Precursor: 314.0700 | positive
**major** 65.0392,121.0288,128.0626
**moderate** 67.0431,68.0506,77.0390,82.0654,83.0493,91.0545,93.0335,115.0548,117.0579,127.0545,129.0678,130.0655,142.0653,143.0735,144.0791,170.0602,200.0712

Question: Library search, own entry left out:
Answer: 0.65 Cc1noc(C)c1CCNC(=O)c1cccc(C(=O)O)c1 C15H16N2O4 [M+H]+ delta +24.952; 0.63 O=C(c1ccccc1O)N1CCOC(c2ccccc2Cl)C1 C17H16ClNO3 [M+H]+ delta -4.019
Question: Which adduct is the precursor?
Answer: [M+H]+
Question: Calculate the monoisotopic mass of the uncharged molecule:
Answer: 313.0620
Question: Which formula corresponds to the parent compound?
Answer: C13H15NO6S
Question: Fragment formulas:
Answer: 121.0288 C7H5O2+, 93.0335 C6H5O+, 82.0654 C5H8N+, 77.0390 C6H5+, 65.0392 C5H5+
Question: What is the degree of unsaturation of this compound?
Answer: 7
Question: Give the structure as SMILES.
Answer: CC1CN(S(=O)(=O)c2cccc3c2OCO3)CC1C(=O)O
Question: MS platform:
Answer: Bruker timsTOF Pro 2
Question: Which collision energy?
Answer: 60 eV
Question: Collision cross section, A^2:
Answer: 161.3
